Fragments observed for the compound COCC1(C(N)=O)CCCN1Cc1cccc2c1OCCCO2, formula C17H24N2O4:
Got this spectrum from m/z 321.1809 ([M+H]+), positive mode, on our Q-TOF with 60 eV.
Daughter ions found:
```text
77.0389	62%
79.0544	31%
91.0545	19%
95.0493	7%
105.0341	22%
107.0497	17%
115.0550	12%
117.0704	11%
122.0367	6%
123.0446	21%
135.0447	100%
163.0761	14%
```
